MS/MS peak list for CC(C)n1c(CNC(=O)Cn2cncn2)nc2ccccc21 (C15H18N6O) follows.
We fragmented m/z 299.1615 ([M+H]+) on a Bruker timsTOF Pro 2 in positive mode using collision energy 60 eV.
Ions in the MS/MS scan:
strong (>30%): 131.0608 [C8H7N2+]
medium (5-30%): 77.0391 [C6H5+] 104.0499 110.0352 [C4H4N3O+] 119.0607 [C7H7N2+] 146.0720 [C8H8N3+]
weak (<5%): 92.0499 133.0761 [C8H9N2+]
CCS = 170.0
